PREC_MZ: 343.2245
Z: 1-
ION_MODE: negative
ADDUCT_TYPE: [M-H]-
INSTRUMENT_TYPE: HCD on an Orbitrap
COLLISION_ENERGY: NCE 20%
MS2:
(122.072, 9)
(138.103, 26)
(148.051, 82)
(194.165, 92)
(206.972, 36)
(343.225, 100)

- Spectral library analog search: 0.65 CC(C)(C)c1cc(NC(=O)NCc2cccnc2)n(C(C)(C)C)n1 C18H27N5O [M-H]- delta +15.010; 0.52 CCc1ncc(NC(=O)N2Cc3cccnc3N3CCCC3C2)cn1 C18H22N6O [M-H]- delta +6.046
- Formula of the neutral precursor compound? C18H28N6O
- Annotated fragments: 194.165 C11H20N3-, 148.051 C7H6N3O-, 138.103 C7H12N3-
- Which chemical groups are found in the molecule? urea; pyrazole; pyrimidine
- Structure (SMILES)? Cc1nccc(CNC(=O)Nc2cc(C(C)(C)C)nn2C(C)(C)C)n1
